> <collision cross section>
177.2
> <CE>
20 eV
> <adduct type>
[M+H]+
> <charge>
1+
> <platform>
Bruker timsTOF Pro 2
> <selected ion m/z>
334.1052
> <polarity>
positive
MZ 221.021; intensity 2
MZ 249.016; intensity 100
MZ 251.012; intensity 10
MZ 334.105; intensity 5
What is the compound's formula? C16H19N3OS2. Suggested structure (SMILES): CCN(C(=O)CSc1ncnc2sc3c(c12)CCC3)C1CC1.
